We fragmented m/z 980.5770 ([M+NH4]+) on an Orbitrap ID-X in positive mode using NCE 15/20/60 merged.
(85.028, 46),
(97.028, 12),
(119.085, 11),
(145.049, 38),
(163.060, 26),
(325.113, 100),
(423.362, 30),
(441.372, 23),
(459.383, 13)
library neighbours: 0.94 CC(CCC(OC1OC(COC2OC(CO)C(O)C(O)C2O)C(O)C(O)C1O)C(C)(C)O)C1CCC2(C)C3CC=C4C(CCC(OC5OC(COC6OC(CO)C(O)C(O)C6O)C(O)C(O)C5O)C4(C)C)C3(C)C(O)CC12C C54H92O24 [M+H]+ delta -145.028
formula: C48H82O19
class: Lipids and lipid-like molecules / Steroids and steroid derivatives
smiles: CC(CCC(OC1OC(COC2OC(CO)C(O)C(O)C2O)C(O)C(O)C1OC1OC(CO)C(O)C(O)C1O)C(C)(C)O)C1CCC2(C)C3CC=C4C(CCC(O)C4(C)C)C3(C)C(O)CC12C
name: Mogroside III A1
